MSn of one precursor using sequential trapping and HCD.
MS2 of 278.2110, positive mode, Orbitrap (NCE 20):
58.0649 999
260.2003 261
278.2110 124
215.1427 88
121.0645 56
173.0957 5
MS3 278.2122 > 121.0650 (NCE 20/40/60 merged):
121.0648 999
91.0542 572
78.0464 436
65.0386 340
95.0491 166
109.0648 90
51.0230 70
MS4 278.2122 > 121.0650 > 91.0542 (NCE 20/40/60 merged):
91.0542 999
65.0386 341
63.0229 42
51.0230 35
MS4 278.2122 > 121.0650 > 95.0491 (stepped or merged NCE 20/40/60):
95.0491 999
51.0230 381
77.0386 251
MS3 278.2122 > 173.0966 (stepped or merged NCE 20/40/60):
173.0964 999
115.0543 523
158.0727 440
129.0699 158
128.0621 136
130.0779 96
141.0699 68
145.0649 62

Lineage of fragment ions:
C17H28NO2+ -(C9H19NO)-> C8H9O+ -(CH2O)-> C7H7+
C17H28NO2+ -(C9H19NO)-> C8H9O+ -(C2H2)-> C6H7O+
C17H28NO2+ -(C5H15NO)-> C12H13O+
Question: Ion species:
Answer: [M+H]+
Question: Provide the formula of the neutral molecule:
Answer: C17H27NO2
Question: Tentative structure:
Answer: COc1ccc(C(CN(C)C)C2(O)CCCCC2)cc1
Question: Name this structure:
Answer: venlafaxine
